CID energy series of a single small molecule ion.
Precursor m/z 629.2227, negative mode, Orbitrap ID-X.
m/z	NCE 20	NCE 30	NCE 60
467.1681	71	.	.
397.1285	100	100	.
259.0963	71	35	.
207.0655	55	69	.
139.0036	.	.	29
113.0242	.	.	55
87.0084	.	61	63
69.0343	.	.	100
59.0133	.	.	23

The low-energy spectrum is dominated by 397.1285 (C22H21O7-), the high-energy spectrum by 69.0343 (C4H5O-).
1. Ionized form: [M-H]-
2. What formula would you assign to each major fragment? 467.1681 C26H27O8-; 397.1285 C22H21O7-; 259.0963 C15H15O4-; 207.0655 C11H11O4-; 139.0036 C6H3O4-; 113.0242 C5H5O3-; 87.0084 C3H3O3-; 69.0343 C4H5O-
3. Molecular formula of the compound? C32H38O13
4. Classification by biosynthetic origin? Terpenoids / Monoterpenoids / Secoiridoid monoterpenoids
5. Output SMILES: C1=C(C(=O)OCCc2ccc(O)cc2)C(CC(=O)OCCc2ccc(O)cc2)C(=CC)C(OC2OC(CO)C(O)C(O)C2O)O1
6. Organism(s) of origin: Fraxinus ornus, Fraxinus griffithii, Fraxinus formosana
